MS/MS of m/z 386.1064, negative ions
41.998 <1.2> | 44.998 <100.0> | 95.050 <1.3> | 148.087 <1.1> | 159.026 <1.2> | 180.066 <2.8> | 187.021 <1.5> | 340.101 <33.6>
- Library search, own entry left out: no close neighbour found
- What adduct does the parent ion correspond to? [M+HCOO]-
- Possible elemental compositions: C19H19NO3S (-1.1 ppm), C13H25Cl2N3OS (-3.9 ppm), C11H18ClF2N5O3 (+4.6 ppm); 33 CHNOPSFCl formulas within 5 ppm
- Suggest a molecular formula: C19H19NO3S
- Can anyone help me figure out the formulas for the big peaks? 340.101 C19H18NO3S-
- Structure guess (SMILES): Cc1cc(C(=O)NCC(O)c2ccc(-c3ccsc3)cc2)c(C)o1
- Instrument: Orbitrap ID-X
- Which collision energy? NCE 15/20/60 merged
